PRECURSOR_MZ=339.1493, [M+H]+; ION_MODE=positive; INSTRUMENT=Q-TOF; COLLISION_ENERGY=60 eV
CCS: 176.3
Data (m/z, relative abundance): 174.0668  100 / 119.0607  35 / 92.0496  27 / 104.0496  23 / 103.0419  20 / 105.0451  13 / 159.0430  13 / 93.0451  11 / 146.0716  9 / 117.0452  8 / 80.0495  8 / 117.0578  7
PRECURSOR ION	C15H23N4O3S+
FRAGMENTS	174.0668 C9H8N3O+, 146.0716 C8H8N3+, 117.0452 C7H5N2+, 93.0451 C5H5N2+
FORMULA	C15H22N4O3S
RDBE	7
GROUPS	amide; pyrazole
SMILES	Cn1ncc(C(=O)NCCS(=O)(=O)C(C)(C)C)c1-n1cccc1
NAME	1-methyl-N-[2-(2-methylpropane-2-sulfonyl)ethyl]-5-(1H-pyrrol-1-yl)-1H-pyrazole-4-carboxamide
